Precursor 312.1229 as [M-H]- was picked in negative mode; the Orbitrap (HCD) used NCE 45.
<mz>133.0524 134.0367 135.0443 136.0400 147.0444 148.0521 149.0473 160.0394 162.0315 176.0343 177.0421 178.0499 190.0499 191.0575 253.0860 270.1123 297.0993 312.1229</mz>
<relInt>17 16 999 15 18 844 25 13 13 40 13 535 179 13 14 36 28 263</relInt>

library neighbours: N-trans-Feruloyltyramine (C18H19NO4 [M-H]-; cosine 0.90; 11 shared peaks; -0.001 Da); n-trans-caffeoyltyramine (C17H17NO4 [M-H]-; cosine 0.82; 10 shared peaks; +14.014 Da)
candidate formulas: C13H20ClN5O2 (-1.2 ppm), C11H24FN3O2S2 (+2.5 ppm), C16H21F2NOS (-3.2 ppm), C18H19NO4 (-3.9 ppm); 20 CHNOPSFCl formulas within 5 ppm
formula: C18H19NO4
precursor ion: C18H18NO4-
fragments: 190.0499 C10H8NO3-; 178.0499 C9H8NO3-; 176.0343 C9H6NO3-; 148.0521 C9H8O2-; 135.0443 C8H7O2-
class: Benzenoids / Phenols
smiles: COc1ccc(CCNC(=O)C=Cc2ccc(O)c(O)c2)cc1
name: N-Caffeoyl O-methyltyramine
